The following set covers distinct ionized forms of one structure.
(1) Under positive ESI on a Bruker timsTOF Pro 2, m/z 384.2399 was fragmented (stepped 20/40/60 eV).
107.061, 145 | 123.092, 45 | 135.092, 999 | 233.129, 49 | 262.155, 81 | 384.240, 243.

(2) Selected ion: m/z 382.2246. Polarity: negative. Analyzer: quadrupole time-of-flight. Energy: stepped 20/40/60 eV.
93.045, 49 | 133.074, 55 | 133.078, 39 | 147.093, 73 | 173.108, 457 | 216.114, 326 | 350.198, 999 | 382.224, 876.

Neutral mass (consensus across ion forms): 383.2326 from 384.2399 as [M+H]+; 383.2319 from 382.2246 as [M-H]-
{"formula": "C21H29N5O2", "fragments": "from the [M+H]+ precursor, 262.155 C14H20N3O2+; 233.129 C13H17N2O2+; 135.092 C8H11N2+; 123.092 C7H11N2+; 107.061 C6H7N2+", "smiles": "N(Cc1cnn2c1CCCC2)C(=O)C1C2CCC1(c1ccnn1CCOC)C2"}
